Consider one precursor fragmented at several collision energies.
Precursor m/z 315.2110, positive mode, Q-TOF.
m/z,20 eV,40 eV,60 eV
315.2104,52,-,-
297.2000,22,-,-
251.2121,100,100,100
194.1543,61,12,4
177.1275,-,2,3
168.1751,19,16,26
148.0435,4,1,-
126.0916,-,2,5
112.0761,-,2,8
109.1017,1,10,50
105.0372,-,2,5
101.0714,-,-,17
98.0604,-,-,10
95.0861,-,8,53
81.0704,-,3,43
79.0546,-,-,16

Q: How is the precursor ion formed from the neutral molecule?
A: [M+H]+
Q: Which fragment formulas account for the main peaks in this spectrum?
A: 297.2000 C16H29N2OS+; 251.2121 C15H27N2O+; 194.1543 C12H20NO+; 168.1751 C11H22N+; 109.1017 C8H13+; 101.0714 C4H9N2O+; 98.0604 C5H8NO+; 95.0861 C7H11+
Q: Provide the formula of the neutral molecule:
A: C16H30N2O2S
Q: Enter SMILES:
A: O=S(C)CC(C)NC(=O)N1CCCC2(CCCCC2)CC1
